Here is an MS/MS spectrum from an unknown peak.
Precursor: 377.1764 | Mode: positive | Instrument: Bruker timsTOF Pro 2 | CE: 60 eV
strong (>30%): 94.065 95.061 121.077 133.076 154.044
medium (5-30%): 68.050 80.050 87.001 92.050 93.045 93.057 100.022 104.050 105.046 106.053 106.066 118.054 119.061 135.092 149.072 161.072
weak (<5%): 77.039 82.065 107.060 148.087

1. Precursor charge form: [M+H]+
2. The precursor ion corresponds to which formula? C17H25N6O2S+
3. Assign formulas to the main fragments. 161.072 C9H9N2O+, 154.044 C6H8N3S+, 149.072 C8H9N2O+, 133.076 C8H9N2+, 121.077 C7H9N2+, 95.061 C5H7N2+, 94.065 C6H8N+, 80.050 C5H6N+
4. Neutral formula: C17H24N6O2S
5. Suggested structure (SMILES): COCCN1C(=O)CC(CNc2nc(C3CC3)ns2)C1c1cnn(C)c1
